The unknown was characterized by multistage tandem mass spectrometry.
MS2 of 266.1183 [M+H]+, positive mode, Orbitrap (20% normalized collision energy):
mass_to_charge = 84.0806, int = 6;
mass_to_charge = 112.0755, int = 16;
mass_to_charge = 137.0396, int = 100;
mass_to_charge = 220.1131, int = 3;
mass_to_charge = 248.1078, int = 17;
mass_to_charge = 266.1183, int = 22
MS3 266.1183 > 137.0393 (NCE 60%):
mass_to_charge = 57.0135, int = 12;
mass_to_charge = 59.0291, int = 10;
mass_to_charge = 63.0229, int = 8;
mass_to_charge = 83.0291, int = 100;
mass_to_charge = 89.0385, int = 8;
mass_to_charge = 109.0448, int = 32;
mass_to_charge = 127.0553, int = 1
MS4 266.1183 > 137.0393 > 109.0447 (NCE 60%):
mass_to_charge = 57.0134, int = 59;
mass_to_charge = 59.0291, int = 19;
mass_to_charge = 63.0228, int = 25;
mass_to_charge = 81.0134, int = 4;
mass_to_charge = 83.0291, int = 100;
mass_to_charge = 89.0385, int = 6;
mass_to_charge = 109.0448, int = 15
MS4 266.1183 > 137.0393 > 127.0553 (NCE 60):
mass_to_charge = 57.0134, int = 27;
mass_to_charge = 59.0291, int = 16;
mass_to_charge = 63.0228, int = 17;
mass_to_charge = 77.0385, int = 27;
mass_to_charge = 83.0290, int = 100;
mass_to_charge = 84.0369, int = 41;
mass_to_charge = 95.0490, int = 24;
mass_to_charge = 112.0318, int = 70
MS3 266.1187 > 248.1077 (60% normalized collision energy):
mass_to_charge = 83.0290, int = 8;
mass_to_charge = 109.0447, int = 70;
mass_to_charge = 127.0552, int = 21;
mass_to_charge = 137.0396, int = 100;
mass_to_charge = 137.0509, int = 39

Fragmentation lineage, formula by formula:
C14H17FNO3+ -(C6H11NO2)-> C8H6FO+ -(CO)-> C7H6F+
C14H17FNO3+ -(H2O)-> C14H15FNO2+
Formula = C14H16FNO3
Smiles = Cc1cc(C(=O)N2CCCC(C(=O)O)C2)ccc1F
